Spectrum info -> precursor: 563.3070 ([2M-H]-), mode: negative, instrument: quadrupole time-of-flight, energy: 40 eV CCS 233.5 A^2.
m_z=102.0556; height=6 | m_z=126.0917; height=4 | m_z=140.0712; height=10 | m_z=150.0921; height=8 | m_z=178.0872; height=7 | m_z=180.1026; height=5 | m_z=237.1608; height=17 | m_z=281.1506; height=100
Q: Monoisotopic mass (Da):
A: 282.1580
Q: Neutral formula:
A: C14H22N2O4
Q: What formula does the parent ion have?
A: C28H43N4O8-
Q: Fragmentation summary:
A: 281.1506 C14H21N2O4-, 237.1608 C13H21N2O2-, 178.0872 C10H12NO2-, 150.0921 C9H12NO-, 140.0712 C7H10NO2-
Q: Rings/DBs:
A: 5
Q: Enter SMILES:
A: CCN(CC(=O)O)C(=O)C1CC(=O)N(C2CCCC2)C1
Q: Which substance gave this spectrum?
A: 2-[1-(1-cyclopentyl-5-oxopyrrolidin-3-yl)-N-ethylformamido]acetic acid
